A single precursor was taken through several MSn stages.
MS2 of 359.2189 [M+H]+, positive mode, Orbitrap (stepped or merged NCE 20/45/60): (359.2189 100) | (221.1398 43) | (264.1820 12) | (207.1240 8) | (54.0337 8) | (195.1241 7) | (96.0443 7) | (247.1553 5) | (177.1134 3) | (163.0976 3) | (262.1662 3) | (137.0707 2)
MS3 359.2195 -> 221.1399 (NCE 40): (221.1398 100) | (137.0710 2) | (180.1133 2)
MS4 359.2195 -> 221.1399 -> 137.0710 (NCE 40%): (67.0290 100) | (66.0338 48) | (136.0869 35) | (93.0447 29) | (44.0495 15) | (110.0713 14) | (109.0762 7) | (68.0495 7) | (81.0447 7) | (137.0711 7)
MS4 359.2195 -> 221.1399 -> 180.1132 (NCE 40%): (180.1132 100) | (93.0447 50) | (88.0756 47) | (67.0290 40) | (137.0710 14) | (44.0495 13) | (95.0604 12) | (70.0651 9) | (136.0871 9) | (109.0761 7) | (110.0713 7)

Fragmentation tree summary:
C18H27N6O2+ -(C7H10N2O)-> C11H17N4O+ -(C4H8N2)-> C7H9N2O+
C18H27N6O2+ -(C7H10N2O)-> C11H17N4O+ -(C2H3N)-> C9H14N3O+
What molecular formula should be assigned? C18H26N6O2
Please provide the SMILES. Cc1nc(N2CCOCC2)cc(N2CCN(Cc3cnoc3C)CC2)n1
